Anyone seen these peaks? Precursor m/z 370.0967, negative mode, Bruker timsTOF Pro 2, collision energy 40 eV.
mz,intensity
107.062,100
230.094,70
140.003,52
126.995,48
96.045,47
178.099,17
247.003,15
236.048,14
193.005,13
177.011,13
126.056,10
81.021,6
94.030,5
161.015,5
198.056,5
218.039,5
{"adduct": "[M-H]-", "formula": "C19H18ClN3O3", "smiles": "Cc1ccnc(NC(=O)CN(C)C(=O)C2=Cc3cc(Cl)ccc3OC2)c1"}
